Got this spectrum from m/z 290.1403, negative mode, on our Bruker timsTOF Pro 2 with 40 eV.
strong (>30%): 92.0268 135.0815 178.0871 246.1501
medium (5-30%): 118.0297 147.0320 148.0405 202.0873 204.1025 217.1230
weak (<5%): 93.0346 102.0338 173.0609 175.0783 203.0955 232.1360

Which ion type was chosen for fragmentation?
[M-H]-
Losses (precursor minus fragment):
CO2 (carbon dioxide) to 246.1501
Neutral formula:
C16H21NO4
Best-matching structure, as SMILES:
CCCOc1cccc(C(=O)N2CCC(C)(C(=O)O)C2)c1
